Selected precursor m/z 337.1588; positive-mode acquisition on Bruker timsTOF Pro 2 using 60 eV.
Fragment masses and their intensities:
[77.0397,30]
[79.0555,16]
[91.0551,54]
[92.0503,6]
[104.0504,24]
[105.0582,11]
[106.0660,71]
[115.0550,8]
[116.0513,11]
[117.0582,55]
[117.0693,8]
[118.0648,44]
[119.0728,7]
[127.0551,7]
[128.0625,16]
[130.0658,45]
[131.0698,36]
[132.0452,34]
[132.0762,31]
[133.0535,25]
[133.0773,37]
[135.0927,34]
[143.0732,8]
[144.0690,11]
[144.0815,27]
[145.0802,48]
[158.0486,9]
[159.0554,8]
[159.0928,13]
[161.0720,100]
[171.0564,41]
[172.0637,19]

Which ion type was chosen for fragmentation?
[M+H]+
Composition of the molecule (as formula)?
C17H24N2O3S
Elucidated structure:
CC(C)=C(C)CC(=O)Nc1ccc(C)c(N2CCCS2(=O)=O)c1
